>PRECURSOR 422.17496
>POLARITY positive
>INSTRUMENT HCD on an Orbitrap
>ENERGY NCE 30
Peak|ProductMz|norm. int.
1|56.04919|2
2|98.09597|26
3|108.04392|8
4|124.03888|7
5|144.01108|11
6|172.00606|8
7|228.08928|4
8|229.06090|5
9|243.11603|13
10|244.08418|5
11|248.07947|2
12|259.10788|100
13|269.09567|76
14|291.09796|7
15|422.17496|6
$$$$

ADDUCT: [M+H]+
FORMULA: C20H27N3O5S
FRAGMENTS: 269.09567 C12H17N2O3S+; 259.10788 C14H15N2O3+; 243.11603 C11H19N2O2S+; 144.01108 C5H6NO2S+; 98.09597 C6H12N+
RDBE: 9
SMILES: COc1ccc(OC)c(NC(=O)c2cc(S(=O)(=O)N3CCCC(C)C3)cn2C)c1
